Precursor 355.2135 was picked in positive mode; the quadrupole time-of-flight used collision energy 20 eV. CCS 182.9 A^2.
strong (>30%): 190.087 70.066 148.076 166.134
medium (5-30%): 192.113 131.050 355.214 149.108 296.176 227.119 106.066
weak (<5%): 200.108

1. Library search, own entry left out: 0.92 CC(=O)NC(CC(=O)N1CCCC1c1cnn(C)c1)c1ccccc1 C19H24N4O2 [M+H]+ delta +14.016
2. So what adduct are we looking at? [M+H]+
3. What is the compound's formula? C20H26N4O2
4. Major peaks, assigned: 190.087 C11H12NO2+, 148.076 C9H10NO+, 70.066 C4H8N+
5. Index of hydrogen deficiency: 10
6. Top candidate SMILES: CC(=O)NC(CC(=O)N1CCCC1c1c(C)n[nH]c1C)c1ccccc1
